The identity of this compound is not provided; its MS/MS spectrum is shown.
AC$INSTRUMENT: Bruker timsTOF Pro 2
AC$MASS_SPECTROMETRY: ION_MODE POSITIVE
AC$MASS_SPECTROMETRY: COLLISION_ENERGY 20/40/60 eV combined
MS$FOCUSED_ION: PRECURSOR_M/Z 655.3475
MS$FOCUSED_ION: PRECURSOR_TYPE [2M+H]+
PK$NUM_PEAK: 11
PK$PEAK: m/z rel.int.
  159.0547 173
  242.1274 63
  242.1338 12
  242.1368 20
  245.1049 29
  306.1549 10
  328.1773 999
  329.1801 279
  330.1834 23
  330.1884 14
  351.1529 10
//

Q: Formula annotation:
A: C17H21N5O2
Q: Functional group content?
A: amide, urea, pyridine, piperidine, imidazole
Q: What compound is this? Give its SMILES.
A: Cc1ccn2cc(C(=O)N3CCC(N4CCNC4=O)CC3)nc2c1
Q: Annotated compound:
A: 1-(1-{7-methylimidazo[1,2-a]pyridine-2-carbonyl}piperidin-4-yl)imidazolidin-2-one
